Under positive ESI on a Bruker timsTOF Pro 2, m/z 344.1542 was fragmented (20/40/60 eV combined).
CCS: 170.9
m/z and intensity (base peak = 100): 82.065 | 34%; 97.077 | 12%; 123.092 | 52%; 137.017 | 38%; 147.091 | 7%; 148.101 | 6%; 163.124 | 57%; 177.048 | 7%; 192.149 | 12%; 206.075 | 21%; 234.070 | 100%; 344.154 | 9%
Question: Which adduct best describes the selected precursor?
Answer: [M+H]+
Question: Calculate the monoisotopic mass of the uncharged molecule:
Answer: 343.1467
Question: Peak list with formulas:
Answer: 234.070 C11H12N3OS+; 163.124 C10H15N2+; 137.017 C6H5N2S+; 123.092 C7H11N2+; 82.065 C5H8N+
Question: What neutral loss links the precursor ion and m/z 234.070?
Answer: C6H10N2
Question: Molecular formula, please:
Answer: C17H21N5OS
Question: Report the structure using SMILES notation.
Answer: Cc1nn(C)c(C)c1C1CCCN1Cc1nc(-c2ccsc2)no1
